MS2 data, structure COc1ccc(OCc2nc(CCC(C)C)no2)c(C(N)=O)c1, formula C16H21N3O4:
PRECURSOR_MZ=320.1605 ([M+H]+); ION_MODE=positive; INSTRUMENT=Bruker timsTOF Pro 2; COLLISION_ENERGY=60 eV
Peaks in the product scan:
ions <- data.frame(masses = c(77.039, 79.018, 95.050, 102.035, 107.014, 117.022, 119.038, 122.037, 123.045, 135.009, 150.031, 151.040),
  heights = c(0.72, 0.75, 0.90, 0.25, 1.00, 0.49, 0.25, 0.36, 0.62, 0.25, 0.27, 0.71),
  annotation = c("C6H5+", NA, "C6H7O+", "C7H4N+", NA, "C7H3NO+", "C7H5NO+", NA, "C7H7O2+", "C7H3O3+", NA, "C8H7O3+"))
Collision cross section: 174.2
